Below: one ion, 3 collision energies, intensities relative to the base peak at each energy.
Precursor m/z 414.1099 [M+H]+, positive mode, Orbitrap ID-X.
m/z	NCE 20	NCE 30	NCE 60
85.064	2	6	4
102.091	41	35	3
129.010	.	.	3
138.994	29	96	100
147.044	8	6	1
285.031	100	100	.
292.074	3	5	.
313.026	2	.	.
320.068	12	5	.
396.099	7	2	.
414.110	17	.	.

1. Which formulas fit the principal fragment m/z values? 320.068 C16H15ClNO4+, 285.031 C16H10ClO3+, 102.091 C5H12NO+
2. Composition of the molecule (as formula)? C22H20ClNO5
3. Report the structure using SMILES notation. O=C1C(=O)N(CC2CCCO2)C(c2ccc(O)cc2)C1=C(O)c1ccc(Cl)cc1
